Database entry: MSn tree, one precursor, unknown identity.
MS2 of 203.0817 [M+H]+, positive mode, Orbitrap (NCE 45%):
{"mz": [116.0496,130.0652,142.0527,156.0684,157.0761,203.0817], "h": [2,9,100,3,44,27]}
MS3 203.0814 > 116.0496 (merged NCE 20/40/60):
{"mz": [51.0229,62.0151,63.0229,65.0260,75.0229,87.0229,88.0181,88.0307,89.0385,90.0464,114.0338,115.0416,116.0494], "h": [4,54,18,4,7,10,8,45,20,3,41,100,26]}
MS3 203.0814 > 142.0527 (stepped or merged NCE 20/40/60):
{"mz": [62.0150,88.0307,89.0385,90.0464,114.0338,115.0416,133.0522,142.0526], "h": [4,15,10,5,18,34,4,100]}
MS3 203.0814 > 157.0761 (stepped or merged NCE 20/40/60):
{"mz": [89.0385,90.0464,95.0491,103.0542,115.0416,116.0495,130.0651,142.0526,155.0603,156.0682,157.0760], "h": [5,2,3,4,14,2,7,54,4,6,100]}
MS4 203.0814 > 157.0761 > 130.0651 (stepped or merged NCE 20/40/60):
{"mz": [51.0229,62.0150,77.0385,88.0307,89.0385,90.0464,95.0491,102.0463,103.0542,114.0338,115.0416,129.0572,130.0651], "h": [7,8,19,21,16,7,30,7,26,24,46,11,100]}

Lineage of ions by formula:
C11H11N2O2+ -(C2H5O2)-> C9H6N2+
C11H11N2O2+ -(CH2O2)-> C10H9N2+ -(CHN)-> C9H8N+
formula	C11H10N2O2
smiles	Cn1cc(-c2ccccc2)nc1C(=O)O
